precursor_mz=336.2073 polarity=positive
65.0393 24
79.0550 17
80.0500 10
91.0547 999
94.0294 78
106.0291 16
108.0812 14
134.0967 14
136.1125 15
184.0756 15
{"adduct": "[M+H]+", "formula": "C21H25N3O", "fragments": "94.0294 C5H4NO+; 91.0547 C7H7+", "diagnostic_ions": "91.0547 = benzyl/tropylium", "smiles": "O=C(c1cc[nH]c1)N1CC2CCC1C1CN(Cc3ccccc3)CC21", "instrument": "Bruker timsTOF Pro 2", "collision_energy": "60 eV", "ccs": "188.6"}
